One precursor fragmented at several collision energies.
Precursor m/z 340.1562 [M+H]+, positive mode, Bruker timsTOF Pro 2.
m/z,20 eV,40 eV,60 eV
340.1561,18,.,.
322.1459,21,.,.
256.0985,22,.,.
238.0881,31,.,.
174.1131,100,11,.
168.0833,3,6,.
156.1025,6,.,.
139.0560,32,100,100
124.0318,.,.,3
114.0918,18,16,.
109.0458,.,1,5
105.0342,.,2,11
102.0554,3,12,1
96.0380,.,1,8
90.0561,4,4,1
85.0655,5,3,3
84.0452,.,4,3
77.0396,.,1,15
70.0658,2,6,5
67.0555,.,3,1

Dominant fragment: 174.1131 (C8H16NO3+) at low energy, 139.0560 (C8H8FO+) at high energy.
formula: C17H22FNO5
smiles: c1(CC(=O)N(CCC(=O)O)C2CCOCC2)ccc(OC)c(F)c1
